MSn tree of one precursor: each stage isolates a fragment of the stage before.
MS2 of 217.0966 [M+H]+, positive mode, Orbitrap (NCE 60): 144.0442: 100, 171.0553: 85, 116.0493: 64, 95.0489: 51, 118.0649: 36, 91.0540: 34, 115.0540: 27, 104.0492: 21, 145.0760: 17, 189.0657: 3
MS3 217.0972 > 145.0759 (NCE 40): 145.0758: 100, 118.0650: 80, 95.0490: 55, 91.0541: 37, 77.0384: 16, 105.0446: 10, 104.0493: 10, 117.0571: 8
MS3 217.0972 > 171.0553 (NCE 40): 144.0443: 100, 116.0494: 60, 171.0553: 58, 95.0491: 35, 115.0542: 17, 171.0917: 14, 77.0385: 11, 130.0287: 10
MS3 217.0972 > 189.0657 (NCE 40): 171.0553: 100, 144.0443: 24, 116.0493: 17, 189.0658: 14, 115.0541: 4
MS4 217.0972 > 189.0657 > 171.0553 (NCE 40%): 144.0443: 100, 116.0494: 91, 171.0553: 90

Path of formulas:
C12H13N2O2+ -(C3H4O2)-> C9H9N2+
C12H13N2O2+ -(C2H6O)-> C10H7N2O+
C12H13N2O2+ -(C2H4)-> C10H9N2O2+ -(H2O)-> C10H7N2O+
{"formula": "C12H12N2O2", "smiles": "CCn1ncc(C(=O)O)c1-c1ccccc1"}
